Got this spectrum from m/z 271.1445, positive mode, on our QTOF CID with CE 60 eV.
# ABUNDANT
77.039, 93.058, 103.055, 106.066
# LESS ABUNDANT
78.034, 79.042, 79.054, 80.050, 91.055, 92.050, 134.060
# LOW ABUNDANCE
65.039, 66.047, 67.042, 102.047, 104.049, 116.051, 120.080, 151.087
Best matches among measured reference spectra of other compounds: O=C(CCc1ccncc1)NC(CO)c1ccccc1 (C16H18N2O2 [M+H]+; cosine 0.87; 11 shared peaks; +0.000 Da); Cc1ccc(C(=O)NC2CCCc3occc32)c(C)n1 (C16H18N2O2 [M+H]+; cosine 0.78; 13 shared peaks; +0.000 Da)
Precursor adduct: [M+H]+
Predicted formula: C16H18N2O2
Structure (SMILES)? O=C(CCc1cccnc1)NC(CO)c1ccccc1
